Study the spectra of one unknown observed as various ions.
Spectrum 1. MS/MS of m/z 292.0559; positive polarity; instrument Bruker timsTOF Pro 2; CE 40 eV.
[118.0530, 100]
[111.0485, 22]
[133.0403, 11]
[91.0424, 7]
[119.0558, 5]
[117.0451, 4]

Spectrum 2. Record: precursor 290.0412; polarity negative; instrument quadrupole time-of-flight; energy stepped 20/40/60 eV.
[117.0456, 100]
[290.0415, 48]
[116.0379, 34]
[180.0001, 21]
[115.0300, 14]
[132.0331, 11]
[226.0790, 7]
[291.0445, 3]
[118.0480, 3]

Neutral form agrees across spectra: 291.0486 from 292.0559 as [M+H]+, 291.0485 from 290.0412 as [M-H]-.
formula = C13H10FN3O2S
fragments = from the [M+H]+ precursor, 118.0530 C7H6N2+; 117.0451 C7H5N2+
smiles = O=S(=O)(Nc1ccc(F)cc1)c1c[nH]c2ncccc12
